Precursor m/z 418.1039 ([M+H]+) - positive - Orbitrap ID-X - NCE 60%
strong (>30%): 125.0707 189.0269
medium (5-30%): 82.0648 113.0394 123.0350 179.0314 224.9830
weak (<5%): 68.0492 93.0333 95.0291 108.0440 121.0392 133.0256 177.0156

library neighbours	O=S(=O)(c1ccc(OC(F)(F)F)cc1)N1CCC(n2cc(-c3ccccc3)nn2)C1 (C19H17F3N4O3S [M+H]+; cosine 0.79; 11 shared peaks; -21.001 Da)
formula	C17H18F3N3O4S
rdbe	9
smiles	n1c(C)cc(C)nc1OC1CCN(S(=O)(=O)c2ccc(OC(F)(F)F)cc2)C1
